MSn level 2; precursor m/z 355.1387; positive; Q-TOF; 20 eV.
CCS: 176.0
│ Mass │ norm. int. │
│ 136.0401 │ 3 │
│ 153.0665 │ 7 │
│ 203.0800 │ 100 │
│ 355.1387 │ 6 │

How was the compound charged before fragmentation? [M+H]+. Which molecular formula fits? C16H17F3N4O2. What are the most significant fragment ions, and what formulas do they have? 203.0800 C9H10F3N2+; 153.0665 C7H9N2O2+. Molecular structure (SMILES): COc1ncccc1C(=O)NC1CCCc2cn(CC(F)(F)F)nc21.
